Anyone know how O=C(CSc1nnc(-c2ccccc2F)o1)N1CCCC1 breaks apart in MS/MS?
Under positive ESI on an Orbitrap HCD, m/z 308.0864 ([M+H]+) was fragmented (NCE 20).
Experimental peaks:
+++ (30-100%): [308.087,237.013,177.046,144.048,72.081]
++ (5-30%): [187.054,165.046,123.024,112.076,98.060]
+ (0-5%): [163.030,121.045,116.053,102.037]
